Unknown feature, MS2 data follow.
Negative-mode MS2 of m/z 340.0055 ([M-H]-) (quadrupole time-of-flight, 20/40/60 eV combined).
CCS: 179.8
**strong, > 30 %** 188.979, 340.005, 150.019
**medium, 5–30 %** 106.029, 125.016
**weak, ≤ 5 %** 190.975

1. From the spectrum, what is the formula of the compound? C14H12ClNO5S
2. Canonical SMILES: Cc1ccc(Cl)cc1S(=O)(=O)Nc1ccc(C(=O)O)cc1O
